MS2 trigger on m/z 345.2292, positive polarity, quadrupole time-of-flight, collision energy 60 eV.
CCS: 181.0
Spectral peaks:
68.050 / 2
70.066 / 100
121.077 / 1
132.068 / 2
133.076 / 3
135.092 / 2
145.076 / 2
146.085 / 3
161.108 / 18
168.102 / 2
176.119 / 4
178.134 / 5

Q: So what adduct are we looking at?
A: [M+H]+
Q: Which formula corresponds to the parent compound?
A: C19H28N4O2
Q: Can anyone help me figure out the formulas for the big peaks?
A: 178.134 C10H16N3+, 176.119 C10H14N3+, 161.108 C10H13N2+, 146.085 C9H10N2+, 70.066 C4H8N+
Q: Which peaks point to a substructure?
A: 70.066 = pyrrolinium (proline/pyrrolidine immonium)
Q: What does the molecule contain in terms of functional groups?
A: amide, piperidine, pyrrolidine, pyrimidine
Q: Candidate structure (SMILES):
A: CCCC(=O)N1CCCC1C(=O)N1CCC(c2nccc(C)n2)CC1
